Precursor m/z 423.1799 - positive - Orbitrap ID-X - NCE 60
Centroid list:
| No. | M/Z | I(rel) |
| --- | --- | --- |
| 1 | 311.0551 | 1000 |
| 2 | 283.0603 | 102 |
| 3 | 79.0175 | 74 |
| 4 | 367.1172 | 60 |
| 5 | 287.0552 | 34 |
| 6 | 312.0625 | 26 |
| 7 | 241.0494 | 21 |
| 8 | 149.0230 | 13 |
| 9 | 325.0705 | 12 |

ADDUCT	[M+H]+
FORMULA	C25H26O6
FRAGMENTS	367.1172 C21H19O6+, 311.0551 C17H11O6+, 287.0552 C15H11O6+, 283.0603 C16H11O5+, 79.0175 C5H3O+
NEUTRAL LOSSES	C4H8 (butene) to 367.1172
CLASS	Flavonoids
NAME	Epimedokoreanin B
SMILES	CC(C)=CCc1cc(-c2cc(=O)c3c(O)cc(O)c(CC=C(C)C)c3o2)cc(O)c1O
